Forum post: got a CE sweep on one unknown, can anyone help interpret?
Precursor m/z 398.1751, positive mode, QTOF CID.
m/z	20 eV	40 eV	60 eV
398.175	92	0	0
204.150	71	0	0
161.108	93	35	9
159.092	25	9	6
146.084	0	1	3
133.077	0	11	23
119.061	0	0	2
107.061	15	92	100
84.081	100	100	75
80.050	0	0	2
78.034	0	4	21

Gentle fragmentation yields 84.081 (C5H10N+) as the main ion, while stronger fragmentation makes 107.061 (C6H7N2+) the main ion.
Adduct	[M+H]+
Formula	C21H24ClN5O
Smiles	CN(CCc1nc(-c2ccc(Cl)cc2)no1)C1CCN(c2ccccn2)CC1
